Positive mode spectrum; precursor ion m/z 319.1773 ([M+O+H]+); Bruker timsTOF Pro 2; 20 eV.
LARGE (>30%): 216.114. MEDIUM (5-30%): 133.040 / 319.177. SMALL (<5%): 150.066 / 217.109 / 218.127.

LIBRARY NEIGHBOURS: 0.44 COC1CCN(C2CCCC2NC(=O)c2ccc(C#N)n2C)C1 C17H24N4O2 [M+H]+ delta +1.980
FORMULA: C16H22N4O2
FRAGMENTS: 216.114 C12H14N3O+; 150.066 C7H8N3O+; 133.040 C7H5N2O+
SMILES: C1C(O)CCN1C1CCCC1NC(=O)c1ccc(C#N)n1C
